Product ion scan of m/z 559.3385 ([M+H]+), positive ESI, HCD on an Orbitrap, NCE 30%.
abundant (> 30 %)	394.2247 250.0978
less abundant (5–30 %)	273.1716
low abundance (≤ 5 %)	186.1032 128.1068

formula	C32H42N6O3
smiles	Cc1ccc(CCCO)c(NCc2ccc3nc(NCCCN4CCOCC4)n(Cc4nc(C)ccc4O)c3c2)c1
